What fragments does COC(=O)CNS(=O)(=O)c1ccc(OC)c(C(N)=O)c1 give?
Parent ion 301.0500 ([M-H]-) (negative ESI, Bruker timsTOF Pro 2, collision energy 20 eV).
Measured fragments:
150.0562|12 171.0125|61 198.0236|12 214.0186|100 241.0298|24 258.0447|94
269.0243|11 301.0503|68
CCS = 164.6
